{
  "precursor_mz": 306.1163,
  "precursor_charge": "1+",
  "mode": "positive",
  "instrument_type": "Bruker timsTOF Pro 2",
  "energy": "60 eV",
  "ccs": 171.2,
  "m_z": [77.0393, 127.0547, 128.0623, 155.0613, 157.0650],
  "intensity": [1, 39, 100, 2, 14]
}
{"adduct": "[M+H]+", "candidate_formulas": "C16H19NO3S (+1.5 ppm), C17H12FN5 (+4.4 ppm), C11H19F4NO2S (+5.8 ppm); 38 CHNOPSFCl formulas within 10 ppm", "formula": "C16H19NO3S", "precursor_ion": "C16H20NO3S+", "fragments": "157.0650 C11H9O+; 128.0623 C10H8+; 127.0547 C10H7+", "smiles": "CS(=O)(=O)C1CCN(C(=O)c2ccc3c(c2)CCC=C3)C1"}
